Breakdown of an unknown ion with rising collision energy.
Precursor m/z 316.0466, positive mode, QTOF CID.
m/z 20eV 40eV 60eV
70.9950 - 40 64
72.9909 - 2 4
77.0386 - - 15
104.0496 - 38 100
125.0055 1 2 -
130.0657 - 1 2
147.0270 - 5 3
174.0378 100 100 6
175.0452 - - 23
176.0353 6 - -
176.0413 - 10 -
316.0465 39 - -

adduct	[M+H]+
formula	C16H13NO2S2
smiles	c1ccc(-c2nc(CS(=O)(=O)c3ccccc3)cs2)cc1
